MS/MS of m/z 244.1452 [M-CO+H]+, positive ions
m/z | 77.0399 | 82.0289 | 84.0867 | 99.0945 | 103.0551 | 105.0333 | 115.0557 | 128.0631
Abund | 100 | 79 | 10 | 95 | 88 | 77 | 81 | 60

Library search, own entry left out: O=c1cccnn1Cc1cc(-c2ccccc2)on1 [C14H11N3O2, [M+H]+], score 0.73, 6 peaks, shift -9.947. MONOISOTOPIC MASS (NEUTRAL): 271.1321. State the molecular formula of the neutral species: C15H17N3O2. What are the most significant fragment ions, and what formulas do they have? 99.0945 C5H11N2+, 82.0289 C4H4NO+, 77.0399 C6H5+. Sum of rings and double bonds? 9. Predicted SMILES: CC1CN(Cc2cc(-c3ccccc3)on2)CC(=O)N1. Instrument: Bruker timsTOF Pro 2. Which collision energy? 60 eV. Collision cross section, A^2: 158.4.
